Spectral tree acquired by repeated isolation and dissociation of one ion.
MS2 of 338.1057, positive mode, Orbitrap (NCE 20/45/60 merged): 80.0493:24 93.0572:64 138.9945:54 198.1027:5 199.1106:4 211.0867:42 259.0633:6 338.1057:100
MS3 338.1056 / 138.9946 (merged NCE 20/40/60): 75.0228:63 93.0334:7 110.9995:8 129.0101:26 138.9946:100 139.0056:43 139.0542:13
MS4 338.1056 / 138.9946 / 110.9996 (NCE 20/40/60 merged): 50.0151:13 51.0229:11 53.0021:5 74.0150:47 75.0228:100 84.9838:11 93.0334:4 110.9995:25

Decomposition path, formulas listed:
C19H17ClN3O+, minus C12H13N3 gives C7H4ClO+, minus CO gives C6H4Cl+
adduct: [M+H]+
formula: C19H16ClN3O
smiles: O=C(Nc1cccc(NCc2ccncc2)c1)c1ccccc1Cl
